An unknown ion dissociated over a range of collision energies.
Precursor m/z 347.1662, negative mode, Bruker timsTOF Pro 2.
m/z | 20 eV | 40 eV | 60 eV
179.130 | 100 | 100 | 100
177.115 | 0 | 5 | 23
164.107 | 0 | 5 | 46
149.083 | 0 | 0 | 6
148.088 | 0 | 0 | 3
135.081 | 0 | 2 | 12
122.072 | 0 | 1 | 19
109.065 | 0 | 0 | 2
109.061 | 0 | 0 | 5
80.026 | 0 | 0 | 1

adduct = [M-H]-
fragments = 179.130 C9H15N4-; 177.115 C9H13N4-; 122.072 C6H8N3-
formula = C16H24N6OS
smiles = CCc1nc(C2CCN(C(=O)Nc3ncc(C(C)C)s3)CC2)n[nH]1
